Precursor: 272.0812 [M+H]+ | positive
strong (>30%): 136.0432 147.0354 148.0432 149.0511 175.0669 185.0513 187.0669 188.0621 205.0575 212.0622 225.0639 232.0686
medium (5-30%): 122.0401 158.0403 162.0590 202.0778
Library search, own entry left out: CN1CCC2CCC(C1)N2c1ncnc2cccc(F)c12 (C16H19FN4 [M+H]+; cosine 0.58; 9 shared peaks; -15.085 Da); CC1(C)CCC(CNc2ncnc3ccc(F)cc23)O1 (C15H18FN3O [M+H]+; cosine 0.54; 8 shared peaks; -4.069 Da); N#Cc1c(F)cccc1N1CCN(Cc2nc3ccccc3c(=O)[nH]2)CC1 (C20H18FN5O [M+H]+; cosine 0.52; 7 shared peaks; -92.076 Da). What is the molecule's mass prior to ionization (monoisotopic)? 271.0733. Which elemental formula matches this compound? C12H9F4N3. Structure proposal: Fc1ccc2ncnc(NC3CC3C(F)(F)F)c2c1. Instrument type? Orbitrap ID-X. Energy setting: NCE 60%.
